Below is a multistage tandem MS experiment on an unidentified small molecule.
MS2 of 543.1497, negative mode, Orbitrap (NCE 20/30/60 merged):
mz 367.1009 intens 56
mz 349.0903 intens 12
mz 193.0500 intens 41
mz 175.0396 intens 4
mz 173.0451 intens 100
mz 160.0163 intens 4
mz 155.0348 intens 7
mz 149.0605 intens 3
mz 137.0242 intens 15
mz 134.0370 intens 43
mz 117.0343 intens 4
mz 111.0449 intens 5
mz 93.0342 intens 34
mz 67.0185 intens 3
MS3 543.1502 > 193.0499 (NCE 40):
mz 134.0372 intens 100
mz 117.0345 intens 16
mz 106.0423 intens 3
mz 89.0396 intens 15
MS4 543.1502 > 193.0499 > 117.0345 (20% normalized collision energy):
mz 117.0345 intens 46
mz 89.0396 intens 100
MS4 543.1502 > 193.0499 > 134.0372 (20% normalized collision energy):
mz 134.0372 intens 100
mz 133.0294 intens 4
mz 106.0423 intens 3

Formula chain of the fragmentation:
C27H27O12- -(C17H18O8)-> C10H9O4- -(C2H4O3)-> C8H5O-
C27H27O12- -(C17H18O8)-> C10H9O4- -(C2H3O2)-> C8H6O2-
1. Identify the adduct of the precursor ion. [M-H]-
2. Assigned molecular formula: C27H28O12
3. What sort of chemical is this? Organic oxygen compounds > Organooxygen compounds > Alcohols and polyols
4. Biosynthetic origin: Shikimates and Phenylpropanoids / Phenylpropanoids (C6-C3)
5. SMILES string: COc1cc(C=CC(=O)OC2CC(O)(C(=O)O)CC(O)C2OC(=O)C=Cc2ccc(O)c(OC)c2)ccc1O
6. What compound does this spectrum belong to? 4,5-Diferuloylquinic acid
7. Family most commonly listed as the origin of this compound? Asteraceae
